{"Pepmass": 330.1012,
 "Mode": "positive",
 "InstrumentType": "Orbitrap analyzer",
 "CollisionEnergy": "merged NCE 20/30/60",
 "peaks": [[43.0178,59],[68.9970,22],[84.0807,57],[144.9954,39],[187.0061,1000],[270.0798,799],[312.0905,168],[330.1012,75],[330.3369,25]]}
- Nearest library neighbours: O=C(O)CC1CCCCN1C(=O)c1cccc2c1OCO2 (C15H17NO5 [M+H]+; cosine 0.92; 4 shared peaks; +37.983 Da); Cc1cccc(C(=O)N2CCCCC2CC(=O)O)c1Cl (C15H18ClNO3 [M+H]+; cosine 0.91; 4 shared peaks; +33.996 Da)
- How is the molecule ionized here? [M+H]+
- State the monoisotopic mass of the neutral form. 329.0933
- Based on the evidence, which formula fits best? C14H19NO6S
- Peak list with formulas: 312.0905 C14H18NO5S+; 270.0798 C12H16NO4S+; 187.0061 C7H7O4S+
- Do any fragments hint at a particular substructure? 84.0807 = tetrahydropyridinium (piperidine type)
- Write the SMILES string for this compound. Cc1oc(C(=O)N2CCCCC2CC(=O)O)cc1S(C)(=O)=O
